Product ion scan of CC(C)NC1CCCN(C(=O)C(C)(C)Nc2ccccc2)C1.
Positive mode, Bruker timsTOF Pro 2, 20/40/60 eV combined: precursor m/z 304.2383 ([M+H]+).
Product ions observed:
134.097 / 100.0 [C9H12N+], 143.155 / 10.8 [C8H19N2+], 304.239 / 7.5 [C18H30N3O+], 84.082 / 6.8 [C5H10N+], 115.055 / 3.6 [C9H7+], 94.066 / 3.1 [C6H8N+], 117.071 / 2.7 [C9H9+], 118.066 / 2.3 [C8H8N+], 77.039 / 2.1 [C6H5+], 119.073 / 2.1 [C8H9N+]
Collision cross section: 169.3
